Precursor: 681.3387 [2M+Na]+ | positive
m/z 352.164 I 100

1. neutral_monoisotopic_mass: 329.1739
2. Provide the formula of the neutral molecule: C18H23N3O3
3. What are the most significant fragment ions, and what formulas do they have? 352.164 C18H23N3NaO3+
4. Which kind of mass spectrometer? Bruker timsTOF Pro 2
5. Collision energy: 40 eV
6. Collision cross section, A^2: 268.4
